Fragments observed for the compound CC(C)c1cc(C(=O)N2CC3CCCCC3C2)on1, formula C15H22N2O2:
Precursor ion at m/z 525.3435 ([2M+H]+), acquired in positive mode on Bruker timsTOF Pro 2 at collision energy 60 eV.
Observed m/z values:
m/e, I, ion
67.052, 0.07, 
68.013, 0.09, C3H2NO+
109.102, 0.65, C8H13+
113.034, 0.31, 
126.128, 0.31, C8H16N+
152.108, 0.56, C9H14NO+
221.130, 0.55, C12H17N2O2+
263.176, 1.00, C15H23N2O2+
Ion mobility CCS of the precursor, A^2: 238.0
